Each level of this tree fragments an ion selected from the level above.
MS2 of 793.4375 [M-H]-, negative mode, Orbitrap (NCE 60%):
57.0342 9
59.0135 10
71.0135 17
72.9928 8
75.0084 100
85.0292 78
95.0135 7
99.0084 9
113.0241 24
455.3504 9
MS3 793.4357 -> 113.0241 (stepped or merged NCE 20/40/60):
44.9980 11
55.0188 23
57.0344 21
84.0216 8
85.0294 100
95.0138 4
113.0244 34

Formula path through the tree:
C42H65O14- -(C37H60O11)-> C5H5O3-
Q: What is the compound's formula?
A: C42H66O14
Q: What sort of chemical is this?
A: Lipids and lipid-like molecules > Prenol lipids > Terpene glycosides
Q: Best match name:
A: Wedelin
Q: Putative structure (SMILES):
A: C1CC2(C(=O)OC3OC(CO)C(O)C(O)C3O)CCC3(C)C(=CCC4C5(C)CCC(OC6OC(C(=O)O)C(O)C(O)C6O)C(C)(C)C5CCC43C)C2CC1(C)C
